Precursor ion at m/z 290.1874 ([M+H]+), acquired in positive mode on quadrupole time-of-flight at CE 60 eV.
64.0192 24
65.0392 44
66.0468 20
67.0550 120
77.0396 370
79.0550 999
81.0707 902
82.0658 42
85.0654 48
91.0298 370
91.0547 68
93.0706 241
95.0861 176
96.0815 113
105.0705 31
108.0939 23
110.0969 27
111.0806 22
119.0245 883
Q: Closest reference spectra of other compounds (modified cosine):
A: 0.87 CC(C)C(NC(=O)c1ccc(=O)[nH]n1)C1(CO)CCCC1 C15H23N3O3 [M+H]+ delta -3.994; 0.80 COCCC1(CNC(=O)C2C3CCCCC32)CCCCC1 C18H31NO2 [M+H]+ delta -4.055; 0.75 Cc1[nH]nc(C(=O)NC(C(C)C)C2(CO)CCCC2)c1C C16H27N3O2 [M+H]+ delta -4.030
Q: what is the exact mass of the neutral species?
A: 289.1790
Q: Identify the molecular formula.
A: C16H23N3O2
Q: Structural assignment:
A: CCC1(CC)C(NC(=O)c2c[nH]c(C#N)c2)C(C)C1OC
